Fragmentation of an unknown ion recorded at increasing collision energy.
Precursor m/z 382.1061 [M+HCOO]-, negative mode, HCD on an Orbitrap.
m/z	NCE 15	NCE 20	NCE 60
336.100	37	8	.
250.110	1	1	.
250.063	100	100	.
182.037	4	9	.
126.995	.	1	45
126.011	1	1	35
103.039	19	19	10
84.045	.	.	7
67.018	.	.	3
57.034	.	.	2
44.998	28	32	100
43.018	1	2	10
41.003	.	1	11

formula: C17H20ClNO4
smiles: C(CNC(=O)C(C)(C)Oc1ccc(Cl)cc1)C(O)c1ccco1
